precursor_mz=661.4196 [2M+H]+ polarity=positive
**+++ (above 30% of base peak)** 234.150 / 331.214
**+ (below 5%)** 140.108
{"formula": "C18H26N4O2", "precursor_ion": "C36H53N8O4+", "fragments": "331.214 C18H27N4O2+; 234.150 C14H20NO2+", "groups": "tertiary amine; benzene ring; morpholine", "name": "4-[(4,5-dimethyl-4H-1,2,4-triazol-3-yl)methyl]-2,2-dimethyl-6-(phenoxymethyl)morpholine", "smiles": "Cc1nnc(CN2CC(COc3ccccc3)OC(C)(C)C2)n1C", "instrument": "Bruker timsTOF Pro 2", "collision_energy": "20/40/60 eV combined", "ccs": "247.7"}
